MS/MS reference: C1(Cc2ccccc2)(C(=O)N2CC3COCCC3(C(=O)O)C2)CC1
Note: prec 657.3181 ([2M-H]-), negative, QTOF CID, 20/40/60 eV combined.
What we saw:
strong (>30%): 328.1562 [C19H22NO4-]
medium (5-30%): 284.1665 [C18H22NO2-] 174.0925 [C11H12NO-]
CCS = 254.0
